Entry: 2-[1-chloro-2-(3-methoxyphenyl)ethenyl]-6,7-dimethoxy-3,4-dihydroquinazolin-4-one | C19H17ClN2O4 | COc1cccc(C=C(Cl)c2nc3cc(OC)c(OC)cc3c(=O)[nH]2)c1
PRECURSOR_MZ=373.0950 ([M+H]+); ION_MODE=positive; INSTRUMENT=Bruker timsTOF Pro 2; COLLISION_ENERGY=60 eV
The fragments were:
[250.075, 650] / [251.081, 437] / [278.069, 909] / [279.076, 999] / [293.092, 366] / [294.099, 282] / [295.107, 242] / [306.065, 342] / [307.071, 460] / [313.039, 327] / [321.087, 997] / [357.064, 283]
Ion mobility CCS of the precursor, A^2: 192.3
